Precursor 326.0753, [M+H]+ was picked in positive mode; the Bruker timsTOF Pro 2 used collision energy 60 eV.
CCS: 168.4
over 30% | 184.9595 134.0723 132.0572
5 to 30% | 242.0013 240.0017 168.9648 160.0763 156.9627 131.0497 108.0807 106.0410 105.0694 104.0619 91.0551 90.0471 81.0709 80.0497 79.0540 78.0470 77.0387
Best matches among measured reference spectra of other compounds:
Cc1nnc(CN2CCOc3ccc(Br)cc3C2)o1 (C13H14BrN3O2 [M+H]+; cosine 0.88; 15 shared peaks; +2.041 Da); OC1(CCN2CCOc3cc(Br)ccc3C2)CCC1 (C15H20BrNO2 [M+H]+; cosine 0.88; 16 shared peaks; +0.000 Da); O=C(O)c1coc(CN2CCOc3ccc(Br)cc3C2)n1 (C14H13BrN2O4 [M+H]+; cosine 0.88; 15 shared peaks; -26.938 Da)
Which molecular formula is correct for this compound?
C15H20BrNO2
Diagnostic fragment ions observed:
77.0387 = phenyl
Calc. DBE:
6
Structure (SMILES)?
c1c(Br)ccc2c1CN(CCC1(O)CCC1)CCO2
